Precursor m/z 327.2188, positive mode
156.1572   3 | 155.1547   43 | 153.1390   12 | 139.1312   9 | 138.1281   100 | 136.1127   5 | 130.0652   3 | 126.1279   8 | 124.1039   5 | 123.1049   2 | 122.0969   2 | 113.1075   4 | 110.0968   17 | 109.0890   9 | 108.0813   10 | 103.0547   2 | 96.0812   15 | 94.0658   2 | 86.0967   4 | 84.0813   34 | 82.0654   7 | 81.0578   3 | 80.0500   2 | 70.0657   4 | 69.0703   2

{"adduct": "[M+H]+", "neutral_mass": "326.2107", "formula": "C19H26N4O", "precursor_ion": "C19H27N4O+", "fragments": "155.1547 C9H19N2+, 138.1281 C9H16N+, 110.0968 C7H12N+, 96.0812 C6H10N+, 84.0813 C5H10N+", "smiles": "CCC1CN2CCCC2CN1C(=O)NCCc1cccc(C#N)c1", "instrument": "Bruker timsTOF Pro 2", "collision_energy": "60 eV", "ccs": "173.8"}
